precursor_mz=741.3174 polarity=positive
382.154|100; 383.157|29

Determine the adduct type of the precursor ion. [2M+Na]+. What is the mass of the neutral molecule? 359.1645. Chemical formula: C19H22FN3O3. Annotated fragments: 382.154 C19H22FN3NaO3+. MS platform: Bruker timsTOF Pro 2. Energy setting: stepped 20/40/60 eV. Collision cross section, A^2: 275.1.
